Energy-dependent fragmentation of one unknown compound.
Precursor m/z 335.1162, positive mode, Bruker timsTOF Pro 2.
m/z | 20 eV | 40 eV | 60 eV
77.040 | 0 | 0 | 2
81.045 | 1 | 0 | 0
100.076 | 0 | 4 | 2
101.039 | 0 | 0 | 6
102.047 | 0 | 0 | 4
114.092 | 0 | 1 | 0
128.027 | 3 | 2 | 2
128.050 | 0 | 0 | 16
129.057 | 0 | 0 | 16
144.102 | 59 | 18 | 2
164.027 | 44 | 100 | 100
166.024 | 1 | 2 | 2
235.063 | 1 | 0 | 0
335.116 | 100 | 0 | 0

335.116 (C17H20ClN2O3+) rules the low-energy spectrum, and 164.027 (C9H7ClN+) rules the high-energy one.
1. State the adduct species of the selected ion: [M+H]+
2. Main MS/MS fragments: 164.027 C9H7ClN+; 144.102 C7H14NO2+; 129.057 C9H7N+; 128.050 C9H6N+
3. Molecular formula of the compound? C17H19ClN2O3
4. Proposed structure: O=C(Cc1c[nH]c2cccc(Cl)c12)N1CCOC2COCCC21
